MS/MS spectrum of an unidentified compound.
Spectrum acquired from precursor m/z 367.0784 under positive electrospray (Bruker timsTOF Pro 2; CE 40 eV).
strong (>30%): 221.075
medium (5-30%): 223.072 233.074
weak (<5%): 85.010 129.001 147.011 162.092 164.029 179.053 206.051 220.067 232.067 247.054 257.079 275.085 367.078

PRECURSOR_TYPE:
[M+H]+
What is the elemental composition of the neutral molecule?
C16H18N2O4S2
Proposed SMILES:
COc1ccc(-c2nc(NC(=O)C3CCS(=O)(=O)C3)sc2C)cc1
Name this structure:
N-[4-(4-methoxyphenyl)-5-methyl-1,3-thiazol-2-yl]-1,1-dioxo-1lambda6-thiolane-3-carboxamide
